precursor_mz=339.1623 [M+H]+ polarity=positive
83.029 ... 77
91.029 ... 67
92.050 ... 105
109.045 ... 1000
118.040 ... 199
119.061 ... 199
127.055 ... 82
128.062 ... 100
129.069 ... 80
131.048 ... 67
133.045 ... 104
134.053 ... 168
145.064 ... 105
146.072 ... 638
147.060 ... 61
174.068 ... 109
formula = C19H19FN4O
diagnostic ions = 109.045 = fluorobenzyl
rdbe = 12
smiles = N(C(=O)c1ccnc2[nH]c(CC)nc12)C1CC(c2ccccc2F)C1
instrument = Bruker timsTOF Pro 2
collision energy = 60 eV
ccs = 191.8
